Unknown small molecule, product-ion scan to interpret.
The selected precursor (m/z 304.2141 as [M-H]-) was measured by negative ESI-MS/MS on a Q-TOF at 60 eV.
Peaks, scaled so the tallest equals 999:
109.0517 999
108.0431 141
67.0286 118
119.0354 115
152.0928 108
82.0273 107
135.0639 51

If [M-H]- is correct, the neutral compound is 304.2141 + 1.0073 = 305.2214 Da.
Considering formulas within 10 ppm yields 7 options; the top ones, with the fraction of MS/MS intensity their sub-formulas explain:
C16H27N5O -0.6 ppm, 97%
C15H31NO5 +3.8 ppm, 83%
C13H28FN5O2 -4.3 ppm, 14%
C14H32N3O2P -6.0 ppm, 68%
C16H32FNOS +8.2 ppm, 93%
Given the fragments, C16H27N5O is the most plausible formula (-0.6 ppm; RDBE 6).
Observed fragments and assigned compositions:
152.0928 C6H10N5-, loss of C10H16O
119.0354 C5H3N4-, loss of C11H23NO
109.0517 C4H5N4-, loss of C12H21NO
Fragment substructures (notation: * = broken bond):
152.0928 *N1CCN(c2nc[nH]n2)CC1
The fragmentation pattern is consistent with CC1CC(C(=O)N2CCN(c3nc[nH]n3)CC2)CC(C)(C)C1, formula C16H27N5O.
